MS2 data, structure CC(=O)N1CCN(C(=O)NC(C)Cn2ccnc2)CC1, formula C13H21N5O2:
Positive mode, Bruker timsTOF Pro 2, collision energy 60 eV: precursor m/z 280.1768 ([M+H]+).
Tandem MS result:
| m/z | rel. int. | ion |
|---|---|---|
| 68.049 | 31 | C4H6N+ |
| 69.045 | 30 | C3H5N2+ |
| 70.029 | 349 | C3H4NO+ |
| 70.065 | 767 | C4H8N+ |
| 71.060 | 270 | C3H7N2+ |
| 83.062 | 21 | C4H7N2+ |
| 84.044 | 25 | C4H6NO+ |
| 84.082 | 72 | C5H10N+ |
| 85.076 | 145 | C4H9N2+ |
| 86.060 | 46 | C4H8NO+ |
| 95.061 | 30 | C5H7N2+ |
| 101.071 | 374 | C4H9N2O+ |
| 111.094 | 27 |  |
| 112.076 | 999 | C6H10NO+ |
| 112.088 | 221 | C5H10N3+ |
| 113.072 | 435 | C5H9N2O+ |
| 127.087 | 457 | C6H11N2O+ |
| 154.098 | 40 | C7H12N3O+ |
| 170.129 | 207 | C8H16N3O+ |
Collision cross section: 155.4
